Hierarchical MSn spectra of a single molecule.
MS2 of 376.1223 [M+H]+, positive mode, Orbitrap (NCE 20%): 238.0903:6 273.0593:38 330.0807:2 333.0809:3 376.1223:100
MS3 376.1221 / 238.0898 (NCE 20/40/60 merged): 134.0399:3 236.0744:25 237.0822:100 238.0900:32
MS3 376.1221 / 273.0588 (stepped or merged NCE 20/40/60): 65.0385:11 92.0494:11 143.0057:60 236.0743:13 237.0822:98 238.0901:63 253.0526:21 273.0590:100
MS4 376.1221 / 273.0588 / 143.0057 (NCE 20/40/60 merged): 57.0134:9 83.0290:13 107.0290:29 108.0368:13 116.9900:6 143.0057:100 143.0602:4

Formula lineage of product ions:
C19H20ClFN3O2+, minus C4H9ClNO2 gives C15H11FN2+
C19H20ClFN3O2+, minus C4H9NO2 gives C15H11ClFN2+, minus C8H6N2 gives C7H5ClF+
Candidate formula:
C19H19ClFN3O2
2D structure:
CCOC(=O)N(C)Cc1nc2ccccc2n1Cc1c(F)cccc1Cl
